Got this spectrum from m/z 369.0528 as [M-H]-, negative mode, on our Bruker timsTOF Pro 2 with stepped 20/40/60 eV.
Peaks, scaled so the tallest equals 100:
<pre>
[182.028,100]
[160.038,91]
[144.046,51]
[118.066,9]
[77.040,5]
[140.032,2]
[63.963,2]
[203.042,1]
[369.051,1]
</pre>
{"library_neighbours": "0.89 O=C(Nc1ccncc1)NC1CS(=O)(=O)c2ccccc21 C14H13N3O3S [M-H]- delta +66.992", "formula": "C16H13F3N2O3S", "precursor_ion": "C16H12F3N2O3S-", "fragments": "182.028 C8H8NO2S-, 160.038 C7H5F3N-, 144.046 C9H6NO-, 118.066 C8H8N-", "rdbe": "10", "smiles": "O=C(Nc1ccc(C(F)(F)F)cc1)NC1CS(=O)(=O)c2ccccc21"}
